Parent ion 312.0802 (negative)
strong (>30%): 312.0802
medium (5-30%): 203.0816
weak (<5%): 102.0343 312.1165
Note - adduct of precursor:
[M-H]-
Formulas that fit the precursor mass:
C10H18Cl2FN5O (+0.7 ppm), C8H19N5O4S2 (-1.2 ppm), C16H15N3O2S (-3.3 ppm); 26 CHNOPSFCl formulas within 5 ppm
Molecular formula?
C16H15N3O2S
Functional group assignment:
amide; aniline nitrogen; benzene ring; thiophene
Best-matching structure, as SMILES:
CN(C)c1ccc(C(=O)Nc2cc(-c3cccs3)no2)cc1
Name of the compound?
4-(DIMETHYLAMINO)-N-[3-(THIOPHEN-2-YL)-1,2-OXAZOL-5-YL]BENZAMIDE
Which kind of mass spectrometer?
Orbitrap ID-X
CE:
NCE 20%
